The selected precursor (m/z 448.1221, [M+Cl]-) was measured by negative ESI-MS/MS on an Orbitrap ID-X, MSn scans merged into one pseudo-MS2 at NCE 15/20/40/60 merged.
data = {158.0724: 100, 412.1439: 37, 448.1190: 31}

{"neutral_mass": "413.1522", "candidate_formulas": "C20H23N5O3S (+1.3 ppm), C11H27Cl2F2N7O3 (+1.6 ppm), C12H27N7O5S2 (+2.9 ppm), C21H16FN9 (+3.5 ppm); 73 CHNOPSFCl formulas within 5 ppm", "formula": "C20H23N5O3S", "fragments": "412.1439 C20H22N5O3S-, 158.0724 C9H8N3-", "neutral_losses": "ClH (hydrogen chloride) to 412.1439", "rdbe": "12", "smiles": "c1cc(S(=O)(=O)N(C)C)ccc1C(=O)NCCn1nc(-c2cccnc2)cc1C"}
